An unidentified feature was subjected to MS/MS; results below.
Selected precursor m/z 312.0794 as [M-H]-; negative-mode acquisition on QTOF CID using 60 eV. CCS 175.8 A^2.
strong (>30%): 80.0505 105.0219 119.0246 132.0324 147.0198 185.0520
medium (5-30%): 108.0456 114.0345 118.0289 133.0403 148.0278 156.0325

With [M-H]- as the ion type, we get M = 312.0794 + 1.0073 = 313.0867.
54 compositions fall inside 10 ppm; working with C16H12FN3O3 (+1.3 ppm; RDBE 12).
So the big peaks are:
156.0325 C9H4N2O-, loss of C7H7FNO2
132.0324 C7H4N2O-, loss of C9H7FNO2
119.0246 C6H3N2O-, loss of C10H8FNO2
118.0289 C7H4NO-, loss of C9H7FN2O2
114.0345 C8H4N-, loss of C8H7FN2O3
105.0219 C6H3NO-, loss of C10H8FN2O2
80.0505 C5H6N-, loss of C11H5FN2O3
Each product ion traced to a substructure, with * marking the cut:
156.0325 *Nc1cc(-c2ccccc2*)no1
With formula C16H12FN3O3, the structure that explains the spectrum is Cn1ccc(C(=O)Nc2cc(-c3ccccc3F)no2)cc1=O.
